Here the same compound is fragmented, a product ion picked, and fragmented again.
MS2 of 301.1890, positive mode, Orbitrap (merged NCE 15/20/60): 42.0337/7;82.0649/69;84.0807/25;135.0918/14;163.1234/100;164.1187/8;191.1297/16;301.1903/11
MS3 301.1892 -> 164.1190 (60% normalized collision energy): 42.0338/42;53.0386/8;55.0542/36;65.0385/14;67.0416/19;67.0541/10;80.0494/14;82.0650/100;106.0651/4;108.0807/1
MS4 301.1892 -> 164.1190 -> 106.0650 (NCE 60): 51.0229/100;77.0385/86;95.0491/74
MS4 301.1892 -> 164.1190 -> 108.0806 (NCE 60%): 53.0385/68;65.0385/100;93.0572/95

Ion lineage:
C14H21N8+ -(C5H7N5)-> C9H14N3+ -(C2H6N2)-> C7H8N+
C14H21N8+ -(C5H7N5)-> C9H14N3+ -(C2H4N2)-> C7H10N+
ADDUCT: [M+H]+
FORMULA: C14H20N8
SMILES: C1CC1n1nnnc1CN1CCC(n2cc(C3CC3)nn2)C1
